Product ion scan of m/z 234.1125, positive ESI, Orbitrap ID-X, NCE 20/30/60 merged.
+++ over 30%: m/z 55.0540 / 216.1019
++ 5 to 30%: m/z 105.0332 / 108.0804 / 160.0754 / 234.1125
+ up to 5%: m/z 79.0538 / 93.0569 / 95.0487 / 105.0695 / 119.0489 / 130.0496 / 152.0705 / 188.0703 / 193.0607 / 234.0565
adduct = [M+H]+
formula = C13H15NO3
smiles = Cc1ccc(C(=O)O)cc1NC(=O)C1CCC1
